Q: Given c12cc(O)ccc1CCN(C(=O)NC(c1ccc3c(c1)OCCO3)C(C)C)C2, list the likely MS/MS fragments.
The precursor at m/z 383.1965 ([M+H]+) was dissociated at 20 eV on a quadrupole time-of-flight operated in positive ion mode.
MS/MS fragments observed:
149.060 <0.03>;
176.071 <0.08>;
191.107 <1.00>;
193.102 <0.04>;
247.145 <0.10>;
383.197 <0.11>
Ion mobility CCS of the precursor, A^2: 198.8
